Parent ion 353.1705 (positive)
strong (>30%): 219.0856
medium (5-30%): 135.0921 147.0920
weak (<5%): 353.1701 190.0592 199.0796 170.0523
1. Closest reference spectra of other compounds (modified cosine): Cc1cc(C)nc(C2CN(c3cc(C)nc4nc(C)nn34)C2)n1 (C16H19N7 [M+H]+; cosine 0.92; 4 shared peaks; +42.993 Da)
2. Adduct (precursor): [M+H]+
3. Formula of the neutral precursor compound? C16H19F3N6
4. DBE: 9
5. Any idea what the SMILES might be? c1(N(C)C)cc(C(F)(F)F)nc(N2CCc3c(ncn3C3CC3)C2)n1
6. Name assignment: 2-{1-cyclopropyl-1H,4H,5H,6H,7H-imidazo[4,5-c]pyridin-5-yl}-N,N-dimethyl-6-(trifluoromethyl)pyrimidin-4-amine
7. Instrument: Bruker timsTOF Pro 2
8. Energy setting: 40 eV
9. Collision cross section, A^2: 183.7
